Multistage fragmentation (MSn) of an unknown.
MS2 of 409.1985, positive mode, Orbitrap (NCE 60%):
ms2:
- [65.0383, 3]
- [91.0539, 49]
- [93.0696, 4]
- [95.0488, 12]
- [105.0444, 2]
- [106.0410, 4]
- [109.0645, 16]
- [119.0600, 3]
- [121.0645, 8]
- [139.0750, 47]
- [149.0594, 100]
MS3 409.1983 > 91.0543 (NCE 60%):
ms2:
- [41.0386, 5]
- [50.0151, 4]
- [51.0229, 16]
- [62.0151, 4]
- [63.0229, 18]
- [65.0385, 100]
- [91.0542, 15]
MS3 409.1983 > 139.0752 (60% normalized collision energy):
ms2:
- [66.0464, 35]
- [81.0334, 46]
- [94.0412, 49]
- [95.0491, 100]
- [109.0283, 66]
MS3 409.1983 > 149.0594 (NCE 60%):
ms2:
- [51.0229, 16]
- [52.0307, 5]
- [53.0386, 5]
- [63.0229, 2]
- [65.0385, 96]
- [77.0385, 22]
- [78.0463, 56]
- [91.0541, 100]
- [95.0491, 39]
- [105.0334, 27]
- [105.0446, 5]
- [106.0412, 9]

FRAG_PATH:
C21H25N6O3+ -(C14H18N6O3)-> C7H7+
C21H25N6O3+ -(C12H16N6O)-> C9H9O2+
Adduct: [M+H]+
Formula: C21H24N6O3
Smiles: COc1cc(C(=O)N2CCN(C(=O)c3nc4nc(C)cc(C)n4n3)CC2)ccc1C
Name: 1-{5,7-dimethyl-[1,2,4]triazolo[1,5-a]pyrimidine-2-carbonyl}-4-(3-methoxy-4-methylbenzoyl)piperazine
